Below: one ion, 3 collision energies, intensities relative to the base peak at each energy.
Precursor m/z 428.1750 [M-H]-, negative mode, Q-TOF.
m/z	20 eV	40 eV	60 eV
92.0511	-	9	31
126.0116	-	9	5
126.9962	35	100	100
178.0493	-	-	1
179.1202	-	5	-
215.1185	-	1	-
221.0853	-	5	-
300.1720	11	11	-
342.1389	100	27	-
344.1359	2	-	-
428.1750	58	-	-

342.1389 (C19H21ClN3O-) rules the low-energy spectrum, and 126.9962 (C6H4ClO-) rules the high-energy one.
1. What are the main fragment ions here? 342.1389 C19H21ClN3O-; 300.1720 C17H22N3O2-; 126.9962 C6H4ClO-; 92.0511 C6H6N-
2. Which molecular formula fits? C23H28ClN3O3
3. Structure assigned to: 2-(4-chlorophenoxy)-2-methyl-N-{1-[(phenylcarbamoyl)methyl]piperidin-4-yl}propanamide
4. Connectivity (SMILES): CC(C)(Oc1ccc(Cl)cc1)C(=O)NC1CCN(CC(=O)Nc2ccccc2)CC1
